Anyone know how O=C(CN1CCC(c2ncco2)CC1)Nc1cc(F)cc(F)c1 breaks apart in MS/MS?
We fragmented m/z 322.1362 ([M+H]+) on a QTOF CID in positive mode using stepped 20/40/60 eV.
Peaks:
94.066 (0.06)
96.082 (0.40)
122.061 (0.57)
165.103 (0.83)
322.137 (1.00)
Ion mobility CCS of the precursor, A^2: 175.9
